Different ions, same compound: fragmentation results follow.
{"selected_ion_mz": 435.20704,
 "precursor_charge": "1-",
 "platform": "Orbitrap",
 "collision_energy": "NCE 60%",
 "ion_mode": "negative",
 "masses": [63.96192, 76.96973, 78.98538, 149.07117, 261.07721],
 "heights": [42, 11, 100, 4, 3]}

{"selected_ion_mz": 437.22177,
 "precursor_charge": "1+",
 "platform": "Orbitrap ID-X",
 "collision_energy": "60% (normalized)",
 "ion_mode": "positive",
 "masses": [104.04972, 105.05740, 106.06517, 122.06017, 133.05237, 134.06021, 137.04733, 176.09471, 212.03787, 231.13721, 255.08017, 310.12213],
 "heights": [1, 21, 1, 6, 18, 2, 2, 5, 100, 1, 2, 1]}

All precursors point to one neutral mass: 436.2143 from 435.20704 as [M-H]-; 436.2145 from 437.22177 as [M+H]+.
1. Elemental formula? C21H32N4O4S
2. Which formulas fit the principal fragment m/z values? from the [M+H]+ precursor, 212.03787 C9H10NO3S+, 176.09471 C10H12N2O+, 133.05237 C8H7NO+, 122.06017 C7H8NO+, 105.05740 C7H7N+
3. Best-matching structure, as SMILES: Cc1ccc(C(=O)N2CCN(CC(=O)N3CCCCCC3)CC2)cc1NS(C)(=O)=O
